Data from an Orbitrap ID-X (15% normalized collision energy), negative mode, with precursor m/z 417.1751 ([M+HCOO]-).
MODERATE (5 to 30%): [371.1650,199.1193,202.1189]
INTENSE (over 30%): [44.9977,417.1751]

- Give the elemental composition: C17H23F3N4O2
- SMILES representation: NC(=O)NCC1CCCN(C(=O)NCCc2ccccc2C(F)(F)F)C1
